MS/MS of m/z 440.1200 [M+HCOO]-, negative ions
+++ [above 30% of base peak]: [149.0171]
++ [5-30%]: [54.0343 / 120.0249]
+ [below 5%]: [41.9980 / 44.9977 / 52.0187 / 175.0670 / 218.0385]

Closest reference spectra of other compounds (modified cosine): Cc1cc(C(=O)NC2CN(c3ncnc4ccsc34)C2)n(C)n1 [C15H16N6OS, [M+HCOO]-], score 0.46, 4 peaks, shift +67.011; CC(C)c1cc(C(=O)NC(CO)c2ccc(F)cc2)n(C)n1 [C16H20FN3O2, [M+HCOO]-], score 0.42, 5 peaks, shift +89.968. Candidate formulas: C20H18FN5OS (+0.5 ppm), C17H25ClF2NO3P (-2.7 ppm), C11H19ClFN9O4 (-3.7 ppm); 71 CHNOPSFCl formulas within 5 ppm. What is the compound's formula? C20H18FN5OS. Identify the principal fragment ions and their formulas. 54.0343 C3H4N-. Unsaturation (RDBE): 14. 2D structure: Cn1nc(-c2ccc(F)cc2)cc1C(=O)NCCn1ccc(-c2ccsc2)n1. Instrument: Orbitrap ID-X. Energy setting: NCE 60%.
